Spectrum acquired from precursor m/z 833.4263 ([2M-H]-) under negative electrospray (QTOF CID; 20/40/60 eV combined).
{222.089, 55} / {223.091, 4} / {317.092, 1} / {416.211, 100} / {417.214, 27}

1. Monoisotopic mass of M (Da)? 417.2176
2. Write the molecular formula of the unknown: C21H28FN5O3
3. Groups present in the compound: imide, aniline nitrogen, urea, benzene ring, piperazine, aryl fluoride
4. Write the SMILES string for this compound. c1cc(F)cc(N2CCN(C(=O)NCC3CCCC34NC(=O)N(C)C4=O)C(C)C2)c1
